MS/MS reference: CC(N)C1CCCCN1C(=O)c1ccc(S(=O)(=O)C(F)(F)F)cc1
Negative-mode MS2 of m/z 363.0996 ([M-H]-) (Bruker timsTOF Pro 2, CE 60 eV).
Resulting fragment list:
major (>30%): [76.032 [C6H4-], 82.961, 132.958 [CF3O2S-], 139.994 [C6H4O2S-]]
moderate (5-30%): [68.996 [CF3-], 162.056]
minor (<5%): [93.035 [C6H5O-], 145.026, 146.062 [C9H8NO-]]
CCS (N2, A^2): 183.1
